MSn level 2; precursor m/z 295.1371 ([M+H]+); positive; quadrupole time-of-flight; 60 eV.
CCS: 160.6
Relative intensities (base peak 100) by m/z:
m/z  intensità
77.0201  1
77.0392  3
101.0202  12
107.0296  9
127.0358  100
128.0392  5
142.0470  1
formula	C14H16F2N4O
groups	alcohol; tertiary amine; benzene ring; pyrrolidine; aryl fluoride
name	1-[(2,6-difluorophenyl)methyl]-3-[(1H-1,2,3-triazol-1-yl)methyl]pyrrolidin-3-ol
smiles	OC1(Cn2ccnn2)CCN(Cc2c(F)cccc2F)C1
